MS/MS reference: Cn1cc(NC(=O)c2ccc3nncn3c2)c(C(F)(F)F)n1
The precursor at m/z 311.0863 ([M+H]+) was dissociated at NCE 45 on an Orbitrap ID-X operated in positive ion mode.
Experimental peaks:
[143.073,509]  [167.081,174]  [196.062,189]  [201.057,383]  [229.052,465]  [251.067,296]  [265.063,136]  [271.074,999]
[291.080,354]
